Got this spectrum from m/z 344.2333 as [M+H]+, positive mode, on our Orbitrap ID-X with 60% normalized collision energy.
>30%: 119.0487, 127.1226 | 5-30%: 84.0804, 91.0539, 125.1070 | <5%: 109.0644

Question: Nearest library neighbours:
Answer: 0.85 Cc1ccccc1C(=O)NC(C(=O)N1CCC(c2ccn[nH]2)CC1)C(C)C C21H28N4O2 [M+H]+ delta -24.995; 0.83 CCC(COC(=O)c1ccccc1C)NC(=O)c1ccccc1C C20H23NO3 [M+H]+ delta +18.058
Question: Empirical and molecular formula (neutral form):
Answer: C20H29N3O2
Question: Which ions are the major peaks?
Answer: 127.1226 C7H15N2+; 125.1070 C7H13N2+; 119.0487 C8H7O+; 91.0539 C7H7+; 84.0804 C5H10N+
Question: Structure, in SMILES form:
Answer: Cc1ccc(C(=O)NC(C(=O)N2CCN3CCCC3C2)C(C)C)cc1
